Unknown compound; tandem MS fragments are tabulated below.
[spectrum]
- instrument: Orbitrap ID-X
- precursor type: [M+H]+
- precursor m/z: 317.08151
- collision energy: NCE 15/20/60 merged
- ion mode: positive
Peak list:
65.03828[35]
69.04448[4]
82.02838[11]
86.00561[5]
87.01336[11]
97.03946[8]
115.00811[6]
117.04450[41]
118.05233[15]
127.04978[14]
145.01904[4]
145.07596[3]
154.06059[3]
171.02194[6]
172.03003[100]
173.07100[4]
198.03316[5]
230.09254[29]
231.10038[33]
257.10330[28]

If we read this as [M+H]+, the neutral should be 317.08151 - 1.0073 = 316.0742 Da.
Candidate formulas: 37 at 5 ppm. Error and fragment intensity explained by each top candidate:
C13H12N6O2S 0.0 ppm, 100%
C8H15F2N4O5P -1.8 ppm, 74%
C10H13FN6O3S -3.7 ppm, 100%
Tied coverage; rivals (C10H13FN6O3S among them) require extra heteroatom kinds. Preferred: C13H12N6O2S, 0.0 ppm, RDBE 11.
Identify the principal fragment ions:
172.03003 C6H8N2O2S+, loss of C7H5N4
171.02194 C6H7N2O2S+, loss of C7H6N4
127.04978 C5H7N2O2+, loss of C8H6N4S
97.03946 C4H5N2O+, loss of C9H8N4OS
Observed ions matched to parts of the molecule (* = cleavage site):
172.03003 *Sc1cc(=O)n(C)c(=O)n1C
171.02194 *Sc1cc(=O)n(C)c(=O)n1C
Matched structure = 1,3-dimethyl-6-[(1-phenyl-1H-tetraazol-5-yl)sulfanyl]-2,4(1H,3H)-pyrimidinedione, C13H12N6O2S, Cn1c(Sc2nnnn2-c2ccccc2)cc(=O)n(C)c1=O
